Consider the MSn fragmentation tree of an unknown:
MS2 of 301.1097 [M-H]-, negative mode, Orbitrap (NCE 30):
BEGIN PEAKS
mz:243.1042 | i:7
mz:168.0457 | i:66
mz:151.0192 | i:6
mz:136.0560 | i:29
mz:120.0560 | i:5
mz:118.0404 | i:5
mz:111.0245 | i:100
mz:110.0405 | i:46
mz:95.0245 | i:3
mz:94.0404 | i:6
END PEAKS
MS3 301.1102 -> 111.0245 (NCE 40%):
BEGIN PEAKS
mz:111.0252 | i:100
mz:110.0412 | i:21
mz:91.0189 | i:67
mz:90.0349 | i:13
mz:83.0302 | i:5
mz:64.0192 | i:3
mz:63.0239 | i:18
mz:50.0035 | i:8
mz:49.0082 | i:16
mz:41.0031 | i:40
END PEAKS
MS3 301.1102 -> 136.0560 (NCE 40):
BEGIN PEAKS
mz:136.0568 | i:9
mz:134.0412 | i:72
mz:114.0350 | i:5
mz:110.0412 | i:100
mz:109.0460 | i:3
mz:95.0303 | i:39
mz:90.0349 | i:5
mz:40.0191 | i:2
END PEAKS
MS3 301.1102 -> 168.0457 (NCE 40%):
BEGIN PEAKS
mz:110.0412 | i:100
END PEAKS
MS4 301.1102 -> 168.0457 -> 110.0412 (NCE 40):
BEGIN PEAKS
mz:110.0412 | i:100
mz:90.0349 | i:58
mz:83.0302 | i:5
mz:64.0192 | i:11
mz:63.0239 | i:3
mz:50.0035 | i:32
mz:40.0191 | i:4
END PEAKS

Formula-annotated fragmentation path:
C15H14FN4O2- -(C7H7N3O2)-> C8H7FN-
Question: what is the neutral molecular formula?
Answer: C15H15FN4O2
Question: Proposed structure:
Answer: O=C(COc1ccc(F)cc1)NC1CN(c2cnccn2)C1
